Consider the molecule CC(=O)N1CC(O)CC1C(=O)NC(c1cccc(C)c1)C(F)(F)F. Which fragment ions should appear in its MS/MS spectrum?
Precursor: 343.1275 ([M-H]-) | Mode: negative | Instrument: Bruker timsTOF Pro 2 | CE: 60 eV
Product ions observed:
(68.996 : 10) [CF3-]
(91.030 : 5) [C5H3N2-]
(100.040 : 5) [C4H6NO2-]
(116.050 : 11) [C8H6N-]
(128.050 : 28) [C9H6N-]
(130.042 : 7) [C9H6O-]
(130.066 : 10) [C9H8N-]
(131.050 : 100) [C9H7O-]
(153.057 : 5)
(154.065 : 7) [C11H8N-]
(156.045 : 35)
(170.097 : 13) [C12H12N-]
(195.092 : 5) [C13H11N2-]
(197.108 : 5) [C13H13N2-]
(200.058 : 14)
(223.088 : 9) [C14H11N2O-]
Ion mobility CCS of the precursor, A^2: 175.6
